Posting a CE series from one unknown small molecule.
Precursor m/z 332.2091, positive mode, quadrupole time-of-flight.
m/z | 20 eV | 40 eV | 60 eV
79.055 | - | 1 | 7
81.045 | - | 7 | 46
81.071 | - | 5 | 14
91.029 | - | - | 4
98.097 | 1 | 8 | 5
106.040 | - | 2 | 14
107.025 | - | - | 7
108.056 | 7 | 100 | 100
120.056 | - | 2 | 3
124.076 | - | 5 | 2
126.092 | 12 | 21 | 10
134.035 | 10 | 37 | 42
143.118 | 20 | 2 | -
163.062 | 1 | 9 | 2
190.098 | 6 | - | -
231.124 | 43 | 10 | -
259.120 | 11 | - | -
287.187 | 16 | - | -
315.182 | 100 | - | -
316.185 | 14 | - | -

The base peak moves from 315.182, C17H23N4O2+, at the lowest energy to 108.056, C5H6N3+, at the highest.
adduct	[M+H]+
fragments	315.182 C17H23N4O2+, 287.187 C16H23N4O+, 259.120 C13H15N4O2+, 231.124 C12H15N4O+, 143.118 C7H15N2O+, 134.035 C6H4N3O+, 126.092 C7H12NO+, 108.056 C5H6N3+
formula	C17H25N5O2
smiles	CC(C)(C)n1cc(C#N)cc1NC(=O)NCC1(C(N)=O)CCCC1
